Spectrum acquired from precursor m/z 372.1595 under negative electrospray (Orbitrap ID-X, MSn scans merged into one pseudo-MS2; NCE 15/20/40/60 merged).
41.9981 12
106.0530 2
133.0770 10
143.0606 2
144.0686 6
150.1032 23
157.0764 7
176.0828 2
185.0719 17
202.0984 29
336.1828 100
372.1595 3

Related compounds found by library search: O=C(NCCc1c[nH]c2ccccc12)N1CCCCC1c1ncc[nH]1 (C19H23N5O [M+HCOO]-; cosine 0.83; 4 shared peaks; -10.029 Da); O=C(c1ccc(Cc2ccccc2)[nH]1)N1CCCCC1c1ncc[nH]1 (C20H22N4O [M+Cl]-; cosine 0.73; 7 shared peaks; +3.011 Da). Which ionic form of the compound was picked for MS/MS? [M+Cl]-. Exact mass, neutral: 337.1903. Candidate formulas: C11H24F5N5O (0.0 ppm), C19H23N5O (-0.5 ppm), C19H31NS2 (+0.9 ppm), C11H27N7O3S (+1.5 ppm); 11 CHNOPSFCl formulas within 5 ppm. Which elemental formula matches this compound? C19H23N5O. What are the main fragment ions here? 336.1828 C19H22N5O-; 202.0984 C11H12N3O-; 185.0719 C11H9N2O-; 157.0764 C10H9N2-; 150.1032 C8H12N3-; 144.0686 C9H8N2-; 133.0770 C8H9N2-; 41.9981 CNO-. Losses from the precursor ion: ClH (hydrogen chloride) to 336.1828. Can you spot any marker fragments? 41.9981 = cyanate. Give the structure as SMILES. CCc1nc2ccccc2n1CC(=O)N1CCCCC1c1ncc[nH]1.
